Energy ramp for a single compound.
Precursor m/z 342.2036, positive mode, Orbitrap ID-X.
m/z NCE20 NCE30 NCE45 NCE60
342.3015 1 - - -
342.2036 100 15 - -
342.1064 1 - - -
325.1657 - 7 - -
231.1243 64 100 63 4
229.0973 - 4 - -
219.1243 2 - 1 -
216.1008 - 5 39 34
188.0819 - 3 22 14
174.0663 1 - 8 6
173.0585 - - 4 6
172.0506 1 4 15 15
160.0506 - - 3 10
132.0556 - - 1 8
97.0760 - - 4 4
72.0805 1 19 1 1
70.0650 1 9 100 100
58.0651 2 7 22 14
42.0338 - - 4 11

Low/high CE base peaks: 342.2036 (C17H24N7O+) / 70.0650 (C4H8N+).
1. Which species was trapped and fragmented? [M+H]+
2. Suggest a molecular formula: C17H23N7O
3. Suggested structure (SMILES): CC(C)c1n[nH]c(CN2CCN(c3cccc4[nH]c(=O)[nH]c34)CC2)n1
